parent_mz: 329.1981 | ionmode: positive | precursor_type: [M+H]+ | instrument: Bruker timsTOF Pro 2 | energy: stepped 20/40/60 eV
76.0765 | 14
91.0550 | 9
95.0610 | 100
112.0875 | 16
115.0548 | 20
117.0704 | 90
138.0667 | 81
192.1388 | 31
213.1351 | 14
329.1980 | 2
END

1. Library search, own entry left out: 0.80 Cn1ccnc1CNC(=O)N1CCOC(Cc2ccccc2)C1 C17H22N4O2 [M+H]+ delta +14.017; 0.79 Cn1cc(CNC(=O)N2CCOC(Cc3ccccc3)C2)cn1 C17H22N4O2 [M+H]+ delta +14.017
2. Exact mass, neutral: 328.1899
3. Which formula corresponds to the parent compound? C18H24N4O2
4. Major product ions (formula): 213.1351 C9H17N4O2+; 192.1388 C12H18NO+; 138.0667 C6H8N3O+; 117.0704 C9H9+; 115.0548 C9H7+; 112.0875 C5H10N3+; 95.0610 C5H7N2+; 76.0765 C3H10NO+
5. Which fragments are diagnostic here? 91.0550 = benzyl/tropylium
6. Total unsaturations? 9
7. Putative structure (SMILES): Cn1ccnc1CNC(=O)N(CCCO)C1CCc2ccccc21
8. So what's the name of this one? 1-(2,3-dihydro-1H-inden-1-yl)-1-(3-hydroxypropyl)-3-[(1-methyl-1H-imidazol-2-yl)methyl]urea
